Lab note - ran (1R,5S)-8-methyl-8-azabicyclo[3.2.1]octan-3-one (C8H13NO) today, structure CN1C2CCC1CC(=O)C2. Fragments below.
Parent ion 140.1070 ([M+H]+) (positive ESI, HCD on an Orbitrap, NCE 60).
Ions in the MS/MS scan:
MZ | Rel. Int. | annotation
:-: | :-: | :-:
42.0338 | 26.2 | C2H4N+
44.0494 | 12.8 | C2H6N+
56.0494 | 18.5 | C3H6N+
57.0572 | 86.4 | C3H7N+
67.0541 | 22.7 | C5H7+
82.0650 | 35.5 | C5H8N+
98.0963 | 100.0 | C6H12N+
140.1070 | 11.6 | C8H14NO+
